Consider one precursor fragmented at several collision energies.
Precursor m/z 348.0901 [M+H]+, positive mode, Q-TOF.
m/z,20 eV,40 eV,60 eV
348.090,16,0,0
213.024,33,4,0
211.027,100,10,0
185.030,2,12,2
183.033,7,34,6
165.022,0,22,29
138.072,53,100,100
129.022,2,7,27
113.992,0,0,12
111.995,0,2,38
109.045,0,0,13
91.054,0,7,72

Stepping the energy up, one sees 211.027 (C9H8ClN2O2+) lose its lead to 138.072 (C8H9FN+).
1. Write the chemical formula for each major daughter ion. 211.027 C9H8ClN2O2+; 165.022 C8H6ClN2+; 138.072 C8H9FN+; 129.022 C5H6ClN2+; 111.995 C5H3ClN+; 109.045 C7H6F+; 91.054 C7H7+
2. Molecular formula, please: C17H15ClFN3O2
3. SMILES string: Cc1ccc(N2CC(C(=O)Nc3ccc(Cl)cn3)CC2=O)c(F)c1
